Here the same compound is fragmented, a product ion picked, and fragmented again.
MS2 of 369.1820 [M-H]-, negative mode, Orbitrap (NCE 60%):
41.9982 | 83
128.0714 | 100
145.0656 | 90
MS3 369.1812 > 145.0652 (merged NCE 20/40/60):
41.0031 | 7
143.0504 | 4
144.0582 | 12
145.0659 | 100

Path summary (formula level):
C21H25N2O4- -(C11H16N2O3)-> C10H9O-
Question: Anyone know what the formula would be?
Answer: C21H26N2O4
Question: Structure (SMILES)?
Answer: Cc1cc2occ(C(=O)NC3CC(N(CC(=O)O)CC4CC4)C3)c2cc1C
